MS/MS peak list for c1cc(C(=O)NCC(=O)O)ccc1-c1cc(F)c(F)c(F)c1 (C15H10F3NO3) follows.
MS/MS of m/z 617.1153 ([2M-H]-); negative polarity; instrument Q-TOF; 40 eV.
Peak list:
Major (30-100%)	207.043	264.065	308.054
Moderate (5-30%)	236.070
Minor (0-5%)	237.054	262.049
Ion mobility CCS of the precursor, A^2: 235.3
